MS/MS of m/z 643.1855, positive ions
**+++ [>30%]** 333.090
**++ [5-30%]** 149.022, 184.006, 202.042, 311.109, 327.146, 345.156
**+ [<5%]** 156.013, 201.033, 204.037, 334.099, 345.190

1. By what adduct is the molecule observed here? [2M+Na]+
2. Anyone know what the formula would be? C14H18N2O4S
3. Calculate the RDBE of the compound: 7
4. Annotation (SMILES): C(=O)(NC1CC2(CCOC2)C1)c1ncccc1S(C)(=O)=O
5. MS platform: Bruker timsTOF Pro 2
6. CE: 60 eV
7. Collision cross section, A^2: 240.7
